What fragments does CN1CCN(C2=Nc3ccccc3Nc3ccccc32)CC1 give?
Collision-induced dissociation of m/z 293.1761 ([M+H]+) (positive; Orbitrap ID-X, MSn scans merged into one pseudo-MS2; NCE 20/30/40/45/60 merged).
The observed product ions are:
- Intense (above 30% of base peak): 166.065 [C12H8N+],193.076 [C13H9N2+],236.118 [C15H14N3+],293.176 [C18H21N4+]
- Moderate (5-30%): 139.054,140.050 [C10H6N+],164.050 [C12H6N+],192.068 [C13H8N2+]
